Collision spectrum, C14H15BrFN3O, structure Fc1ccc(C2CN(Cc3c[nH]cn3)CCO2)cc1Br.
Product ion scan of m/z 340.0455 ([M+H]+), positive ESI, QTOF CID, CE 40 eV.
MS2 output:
81.044:100 C4H5N2+
122.053:8 C8H7F+
134.053:3 C9H7F+
137.063:6
146.053:4 C10H7F+
148.056:12 C9H7FN+
162.071:3 C10H9FN+
163.079:8 C10H10FN+
214.975:5 C8H7BrFN+
215.982:5 C8H8BrFN+
241.998:6 C10H10BrFN+
243.996:7
260.008:21 C10H12BrFNO+
